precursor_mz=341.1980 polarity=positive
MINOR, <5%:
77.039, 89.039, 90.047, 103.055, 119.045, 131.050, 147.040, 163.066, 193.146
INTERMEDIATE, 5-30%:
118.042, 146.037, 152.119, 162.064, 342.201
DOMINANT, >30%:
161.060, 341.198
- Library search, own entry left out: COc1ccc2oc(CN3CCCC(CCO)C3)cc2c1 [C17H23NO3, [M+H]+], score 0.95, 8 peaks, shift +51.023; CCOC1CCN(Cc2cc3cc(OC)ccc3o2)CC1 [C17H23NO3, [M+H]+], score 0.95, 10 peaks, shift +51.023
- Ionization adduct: [M+H]+
- Candidate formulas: C19H24N4O2 (+2.3 ppm), C14H25ClN8 (+4.9 ppm), C16H25F5N2 (-9.0 ppm); 37 CHNOPSFCl formulas within 10 ppm
- Elemental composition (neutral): C19H24N4O2
- Structure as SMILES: COc1cccc2cc(CNCCc3nnc4n3CCCCC4)oc12
- Which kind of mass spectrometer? Bruker timsTOF Pro 2
- Energy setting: 20/40/60 eV combined
- Collision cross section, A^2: 177.7
